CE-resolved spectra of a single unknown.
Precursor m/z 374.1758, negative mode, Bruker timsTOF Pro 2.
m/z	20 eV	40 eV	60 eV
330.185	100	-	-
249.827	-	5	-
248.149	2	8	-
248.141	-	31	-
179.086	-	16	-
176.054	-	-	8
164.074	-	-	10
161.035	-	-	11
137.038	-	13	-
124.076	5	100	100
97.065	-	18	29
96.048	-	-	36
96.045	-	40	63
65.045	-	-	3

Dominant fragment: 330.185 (C15H28N3O3S-) at low energy, 124.076 (C7H10NO-) at high energy.
How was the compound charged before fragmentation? [M-H]-
Provide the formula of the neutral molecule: C16H29N3O5S
Assigned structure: C(=O)(O)C1(C(=O)N2CCN(S(=O)(=O)N(CCC)CCC)CC2)CCC1
